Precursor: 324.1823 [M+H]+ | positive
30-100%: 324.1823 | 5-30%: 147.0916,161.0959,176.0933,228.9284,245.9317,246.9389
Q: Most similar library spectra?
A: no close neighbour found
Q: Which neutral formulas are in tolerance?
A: C15H30FNOS2 (-0.8 ppm), C18H21N5O (+1.3 ppm), C16H26N3O2P (-3.8 ppm); 10 CHNOPSFCl formulas within 5 ppm
Q: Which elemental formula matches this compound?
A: C18H21N5O
Q: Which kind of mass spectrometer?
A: Orbitrap ID-X
Q: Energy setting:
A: NCE 20
